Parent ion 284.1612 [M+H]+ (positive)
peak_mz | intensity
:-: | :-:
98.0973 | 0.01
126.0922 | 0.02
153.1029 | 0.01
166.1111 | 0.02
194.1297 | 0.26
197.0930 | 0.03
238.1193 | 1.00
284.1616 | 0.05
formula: C13H21N3O4
smiles: CCOCC1CCCCN1C(=O)Cn1nc(C)oc1=O
name: 3-{2-[2-(ethoxymethyl)piperidin-1-yl]-2-oxoethyl}-5-methyl-2,3-dihydro-1,3,4-oxadiazol-2-one
instrument: Bruker timsTOF Pro 2
collision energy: 20 eV
ccs: 161.9
